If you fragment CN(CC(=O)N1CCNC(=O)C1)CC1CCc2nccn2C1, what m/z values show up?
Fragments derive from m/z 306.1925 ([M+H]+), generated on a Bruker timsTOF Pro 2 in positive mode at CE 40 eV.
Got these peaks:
#1 306.193=380 = C15H24N5O2+
#2 184.109=455 = C8H14N3O2+
#3 155.083=76 = C7H11N2O2+
#4 135.092=139 = C8H11N2+
#5 133.077=57 = C8H9N2+
#6 121.076=40 = C7H9N2+
#7 113.071=1000 = C5H9N2O+
#8 85.077=318 = C4H9N2+
CCS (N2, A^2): 161.7
